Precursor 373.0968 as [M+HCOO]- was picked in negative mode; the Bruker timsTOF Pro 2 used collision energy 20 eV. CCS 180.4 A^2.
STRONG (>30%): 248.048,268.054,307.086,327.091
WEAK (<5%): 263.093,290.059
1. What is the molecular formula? C15H18ClFN2O3
2. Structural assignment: Cc1ccc(C(=O)N2CCCC(O)(CC(N)=O)C2)c(F)c1Cl
